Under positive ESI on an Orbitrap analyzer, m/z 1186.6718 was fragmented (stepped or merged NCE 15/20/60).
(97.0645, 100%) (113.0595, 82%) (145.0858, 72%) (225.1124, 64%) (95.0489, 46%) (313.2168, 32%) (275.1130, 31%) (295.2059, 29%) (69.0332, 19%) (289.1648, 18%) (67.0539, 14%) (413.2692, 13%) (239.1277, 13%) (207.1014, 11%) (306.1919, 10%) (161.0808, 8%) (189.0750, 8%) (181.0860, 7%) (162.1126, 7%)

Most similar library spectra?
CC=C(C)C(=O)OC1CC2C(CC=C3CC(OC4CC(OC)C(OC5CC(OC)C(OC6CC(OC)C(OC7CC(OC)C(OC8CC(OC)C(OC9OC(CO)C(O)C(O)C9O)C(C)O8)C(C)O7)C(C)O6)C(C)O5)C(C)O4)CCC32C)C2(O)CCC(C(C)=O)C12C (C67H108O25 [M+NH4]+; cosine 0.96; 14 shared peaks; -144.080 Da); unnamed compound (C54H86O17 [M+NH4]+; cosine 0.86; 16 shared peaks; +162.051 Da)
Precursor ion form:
[M+NH4]+
What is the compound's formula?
C60H96O22
Which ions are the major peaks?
113.0595 C6H9O2+, 97.0645 C6H9O+, 95.0489 C6H7O+
Assign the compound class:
Steroids and steroid derivatives
How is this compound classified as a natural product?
Terpenoids; Steroids; Pregnane steroids
Structure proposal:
CC=C(C)C(=O)OC1CC2C(CC=C3CC(OC4CC(OC)C(OC5CC(OC)C(OC6CC(OC)C(OC7CC(OC)C(OC8OC(CO)C(O)C(O)C8O)C(C)O7)C(C)O6)C(C)O5)C(C)O4)CCC32C)C2(O)CCC(C(C)=O)C12C
Structure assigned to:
Hoodigoside I
Organisms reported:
Hoodia gordonii
